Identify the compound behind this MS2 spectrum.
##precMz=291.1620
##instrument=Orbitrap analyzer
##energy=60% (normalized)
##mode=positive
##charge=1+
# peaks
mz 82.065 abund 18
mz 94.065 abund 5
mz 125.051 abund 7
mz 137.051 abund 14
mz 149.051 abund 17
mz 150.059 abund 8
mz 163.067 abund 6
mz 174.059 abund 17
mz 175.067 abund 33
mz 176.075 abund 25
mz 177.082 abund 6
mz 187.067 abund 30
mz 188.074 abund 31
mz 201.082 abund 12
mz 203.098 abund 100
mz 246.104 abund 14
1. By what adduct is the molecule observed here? [M+H]+
2. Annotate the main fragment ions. 203.098 C12H12FN2+, 188.074 C11H9FN2+, 187.067 C11H8FN2+, 176.075 C10H9FN2+, 175.067 C10H8FN2+
3. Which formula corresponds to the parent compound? C15H19FN4O
4. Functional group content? urea, benzene ring, piperidine, imidazole, aryl fluoride
5. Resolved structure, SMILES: CCNC(=O)N1CCC(c2nc3c(F)cccc3[nH]2)CC1
